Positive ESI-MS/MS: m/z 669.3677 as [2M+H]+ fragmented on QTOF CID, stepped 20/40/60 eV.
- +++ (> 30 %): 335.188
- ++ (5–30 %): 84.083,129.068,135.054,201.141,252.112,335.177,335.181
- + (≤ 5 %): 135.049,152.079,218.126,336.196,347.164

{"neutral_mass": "334.1794", "formula": "C20H22N4O", "fragments": "335.188 C20H23N4O+, 135.054 C7H7N2O+, 129.068 C10H9+", "groups": "amide, benzene ring, indole, piperidine, pyrazole", "smiles": "O=C(c1n[nH]c2c1CCC2)N1CCC(c2c[nH]c3ccccc23)CC1"}
